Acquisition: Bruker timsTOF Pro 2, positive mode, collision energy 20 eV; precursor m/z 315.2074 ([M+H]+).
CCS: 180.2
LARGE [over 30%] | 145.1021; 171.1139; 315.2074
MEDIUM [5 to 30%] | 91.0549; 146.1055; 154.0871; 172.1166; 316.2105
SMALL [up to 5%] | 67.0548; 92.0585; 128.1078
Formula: C19H26N2O2
Groups: urea, benzene ring, pyrrolidine
Smiles: C12(CCOC1)CCN(C(=O)NC(c1ccccc1)C1CCC1)C2
